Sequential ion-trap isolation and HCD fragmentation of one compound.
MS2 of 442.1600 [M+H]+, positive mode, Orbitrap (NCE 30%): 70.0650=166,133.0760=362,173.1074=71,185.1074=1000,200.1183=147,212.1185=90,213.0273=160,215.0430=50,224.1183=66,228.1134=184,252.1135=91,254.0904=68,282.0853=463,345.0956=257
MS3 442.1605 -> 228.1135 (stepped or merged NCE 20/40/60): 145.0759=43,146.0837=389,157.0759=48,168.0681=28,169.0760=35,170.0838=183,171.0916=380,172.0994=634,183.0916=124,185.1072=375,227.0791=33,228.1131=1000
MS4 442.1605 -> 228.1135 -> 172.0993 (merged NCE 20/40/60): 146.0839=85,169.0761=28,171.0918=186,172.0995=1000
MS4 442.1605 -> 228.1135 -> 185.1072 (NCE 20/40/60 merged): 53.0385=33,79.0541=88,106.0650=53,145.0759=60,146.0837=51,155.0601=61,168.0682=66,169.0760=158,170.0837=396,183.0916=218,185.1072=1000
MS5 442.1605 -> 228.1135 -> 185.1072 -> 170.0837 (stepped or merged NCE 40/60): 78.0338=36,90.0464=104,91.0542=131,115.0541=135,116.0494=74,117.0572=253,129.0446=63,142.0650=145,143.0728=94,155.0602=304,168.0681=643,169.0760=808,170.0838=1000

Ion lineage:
C21H19F3N7O+ -(C8H5F3N4)-> C13H14N3O+ -(C2H2NO)-> C11H12N2+
C21H19F3N7O+ -(C8H5F3N4)-> C13H14N3O+ -(CHNO)-> C12H13N2+ -(CH3)-> C11H10N2+
Predicted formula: C21H18F3N7O
Q: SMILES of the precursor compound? Cc1ccc2nc(C3CCCN3C(=O)c3cn(-c4ccc(C(F)(F)F)cn4)nn3)[nH]c2c1
